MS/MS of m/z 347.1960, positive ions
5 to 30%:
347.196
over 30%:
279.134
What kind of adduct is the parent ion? [M+H]+
Computed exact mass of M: 346.1893
From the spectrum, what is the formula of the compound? C19H26N2O4
Assign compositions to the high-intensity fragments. 279.134 C14H19N2O4+
Canonical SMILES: CCOC(=O)C1CCN(C(=O)c2ccnc(OC3CCCC3)c2)CC1
Instrument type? Orbitrap ID-X
Collision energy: 15% (normalized)
